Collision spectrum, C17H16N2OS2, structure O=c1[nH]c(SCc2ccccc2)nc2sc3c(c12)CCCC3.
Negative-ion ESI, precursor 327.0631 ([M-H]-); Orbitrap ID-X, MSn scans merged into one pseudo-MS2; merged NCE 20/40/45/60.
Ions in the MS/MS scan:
ABUNDANT [> 30 %]:
177.013 [C8H5N2OS-]; 205.044 [C10H9N2OS-]; 265.044; 293.075; 327.063 [C17H15N2OS2-]
LESS ABUNDANT [5–30 %]:
41.998 [CNO-]; 57.975; 294.083
